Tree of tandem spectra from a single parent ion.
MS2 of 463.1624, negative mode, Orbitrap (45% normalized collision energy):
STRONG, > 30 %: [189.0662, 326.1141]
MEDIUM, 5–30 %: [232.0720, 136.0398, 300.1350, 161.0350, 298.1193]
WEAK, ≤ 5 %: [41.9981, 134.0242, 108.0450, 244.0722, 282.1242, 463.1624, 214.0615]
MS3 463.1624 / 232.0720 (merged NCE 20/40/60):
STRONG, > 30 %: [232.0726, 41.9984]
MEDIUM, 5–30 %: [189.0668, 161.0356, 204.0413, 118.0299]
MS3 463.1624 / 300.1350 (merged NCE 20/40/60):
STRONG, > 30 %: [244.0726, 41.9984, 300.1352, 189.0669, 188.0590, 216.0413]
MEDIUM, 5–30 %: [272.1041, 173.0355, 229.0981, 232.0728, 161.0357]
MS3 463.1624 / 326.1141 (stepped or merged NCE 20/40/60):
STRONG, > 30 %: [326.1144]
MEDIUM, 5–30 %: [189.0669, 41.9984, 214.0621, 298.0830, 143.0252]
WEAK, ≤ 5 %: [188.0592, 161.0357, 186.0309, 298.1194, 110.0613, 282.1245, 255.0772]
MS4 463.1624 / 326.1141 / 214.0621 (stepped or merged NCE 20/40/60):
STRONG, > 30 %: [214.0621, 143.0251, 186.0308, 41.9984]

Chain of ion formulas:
C24H23N4O6-, minus C13H13NO3 gives C11H10N3O3-
C24H23N4O6-, minus C8H5NO3 gives C16H18N3O3-
C24H23N4O6-, minus C7H7NO2 gives C17H16N3O4-, minus C6H8O2 gives C11H8N3O2-
ADDUCT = [M-H]-
FORMULA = C24H24N4O6
SMILES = CCn1c(=O)[nH]c2cc(C(=O)N3CCC(C(=O)Nc4ccc5c(c4)OCO5)CC3)ccc2c1=O
